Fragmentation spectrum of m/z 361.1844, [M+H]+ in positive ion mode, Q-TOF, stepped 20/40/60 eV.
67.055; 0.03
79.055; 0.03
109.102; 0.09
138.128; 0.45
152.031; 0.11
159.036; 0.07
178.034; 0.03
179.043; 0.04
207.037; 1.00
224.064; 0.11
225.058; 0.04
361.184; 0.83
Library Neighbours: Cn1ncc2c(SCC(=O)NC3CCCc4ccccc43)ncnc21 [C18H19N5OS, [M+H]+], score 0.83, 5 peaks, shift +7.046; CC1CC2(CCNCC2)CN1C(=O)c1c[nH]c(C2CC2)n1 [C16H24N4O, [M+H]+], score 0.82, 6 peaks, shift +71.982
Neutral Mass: 360.1762
Formula: C19H22F2N4O
Precursor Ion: C19H23F2N4O+
Fragments: 224.064 C10H8F2N3O+; 207.037 C10H5F2N2O+; 179.043 C9H5F2N2+; 138.128 C9H16N+; 109.102 C8H13+
Smiles: O=C(NC1CCC2CNCCC2C1)c1ccn(-c2ccc(F)cc2F)n1
